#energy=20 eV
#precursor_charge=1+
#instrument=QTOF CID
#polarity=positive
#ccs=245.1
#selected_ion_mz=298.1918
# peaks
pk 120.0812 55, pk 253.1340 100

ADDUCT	[M+H]+
NEUTRAL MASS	297.1841
FORMULA	C18H23N3O
PRECURSOR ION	C18H24N3O+
FRAGMENTS	253.1340 C16H17N2O+, 120.0812 C8H10N+
NAME	N-{4-[(dimethylamino)methyl]-2-methylphenyl}-3-(pyridin-4-yl)propanamide
SMILES	Cc1cc(CN(C)C)ccc1NC(=O)CCc1ccncc1
